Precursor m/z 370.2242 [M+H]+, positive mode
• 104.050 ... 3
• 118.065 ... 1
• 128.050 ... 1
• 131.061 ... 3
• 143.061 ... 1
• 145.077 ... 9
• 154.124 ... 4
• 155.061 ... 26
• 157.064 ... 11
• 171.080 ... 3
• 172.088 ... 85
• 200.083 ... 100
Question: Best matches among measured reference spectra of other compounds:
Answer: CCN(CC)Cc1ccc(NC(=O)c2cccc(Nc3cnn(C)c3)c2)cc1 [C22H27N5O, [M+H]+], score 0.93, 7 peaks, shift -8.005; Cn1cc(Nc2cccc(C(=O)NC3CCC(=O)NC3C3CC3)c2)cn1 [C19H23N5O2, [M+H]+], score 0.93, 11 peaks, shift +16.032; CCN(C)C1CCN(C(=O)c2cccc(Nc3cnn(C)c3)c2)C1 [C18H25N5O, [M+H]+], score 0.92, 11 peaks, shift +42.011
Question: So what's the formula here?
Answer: C20H27N5O2
Question: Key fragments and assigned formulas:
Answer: 200.083 C11H10N3O+, 172.088 C10H10N3+, 157.064 C11H9O+, 155.061 C10H7N2+, 154.124 C9H16NO+, 145.077 C9H9N2+
Question: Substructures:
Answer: amide, tertiary amine, aniline nitrogen, benzene ring, morpholine, pyrrolidine, pyrazole
Question: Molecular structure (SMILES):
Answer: CC1C(N2CCOCC2)CCN1C(=O)c1cccc(Nc2cnn(C)c2)c1
Question: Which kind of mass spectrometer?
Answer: Bruker timsTOF Pro 2
Question: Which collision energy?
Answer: 40 eV
Question: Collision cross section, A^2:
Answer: 188.7
